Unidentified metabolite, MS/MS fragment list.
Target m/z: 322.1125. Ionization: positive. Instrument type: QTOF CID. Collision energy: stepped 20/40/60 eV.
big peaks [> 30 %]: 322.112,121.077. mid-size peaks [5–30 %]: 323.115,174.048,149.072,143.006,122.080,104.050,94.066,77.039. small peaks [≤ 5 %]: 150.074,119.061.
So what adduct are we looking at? [M+H]+. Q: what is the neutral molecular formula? C16H17ClFN3O. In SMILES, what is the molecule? CN(Cc1c(F)cccc1Cl)C(=O)C1CCCc2[nH]cnc21. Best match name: N-[(2-chloro-6-fluorophenyl)methyl]-N-methyl-4,5,6,7-tetrahydro-1H-1,3-benzodiazole-4-carboxamide.
